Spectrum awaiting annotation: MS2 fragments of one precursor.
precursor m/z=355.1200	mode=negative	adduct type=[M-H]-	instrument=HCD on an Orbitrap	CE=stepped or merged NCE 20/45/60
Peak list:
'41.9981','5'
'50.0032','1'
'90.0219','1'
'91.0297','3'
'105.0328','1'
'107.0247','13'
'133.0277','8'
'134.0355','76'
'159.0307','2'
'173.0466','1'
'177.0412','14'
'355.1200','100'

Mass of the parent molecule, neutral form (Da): 356.1273. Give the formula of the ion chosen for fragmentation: C21H15N4O2-. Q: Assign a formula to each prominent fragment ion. 177.0412 C7H5N4O2-; 134.0355 C6H4N3O-; 133.0277 C6H3N3O-; 41.9981 CNO-. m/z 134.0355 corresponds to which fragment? C6H4N3O-. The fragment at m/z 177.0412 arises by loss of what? C14H10. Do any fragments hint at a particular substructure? 41.9981 = cyanate. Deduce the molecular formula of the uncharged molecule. C21H16N4O2. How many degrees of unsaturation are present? 16. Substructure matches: amide; benzene ring; pyridine; imidazole. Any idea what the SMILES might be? O=C(c1ccc2[nH]c(=O)[nH]c2n1)N1Cc2ccccc2-c2ccccc2C1.
